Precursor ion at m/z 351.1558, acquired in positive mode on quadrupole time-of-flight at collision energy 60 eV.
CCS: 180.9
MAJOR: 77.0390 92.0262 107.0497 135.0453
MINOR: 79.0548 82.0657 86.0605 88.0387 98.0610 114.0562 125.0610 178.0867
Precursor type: [M+H]+
What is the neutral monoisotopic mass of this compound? 350.1478
Annotated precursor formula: C17H23N2O6+
What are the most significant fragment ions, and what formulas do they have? 135.0453 C8H7O2+, 125.0610 C7H9O2+, 107.0497 C7H7O+, 92.0262 C6H4O+, 77.0390 C6H5+
Determine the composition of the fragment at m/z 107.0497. C7H7O+
Neutral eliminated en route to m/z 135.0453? C9H16N2O4
Are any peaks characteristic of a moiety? 135.0453 = methylenedioxybenzyl or methoxybenzoyl; 77.0390 = phenyl
Chemical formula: C17H22N2O6
Total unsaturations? 8
Please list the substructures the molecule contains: carboxylic acid, amide, methoxy, benzene ring, morpholine
Molecular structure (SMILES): COc1cccc(C(=O)N2CCOC(CN(CC(=O)O)C(C)=O)C2)c1
